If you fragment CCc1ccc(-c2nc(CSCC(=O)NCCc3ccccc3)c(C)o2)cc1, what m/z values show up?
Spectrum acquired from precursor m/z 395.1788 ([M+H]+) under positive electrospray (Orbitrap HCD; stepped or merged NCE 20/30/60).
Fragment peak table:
small: m/z 43.0177
medium: m/z 395.1802
large: m/z 132.0807 200.1074
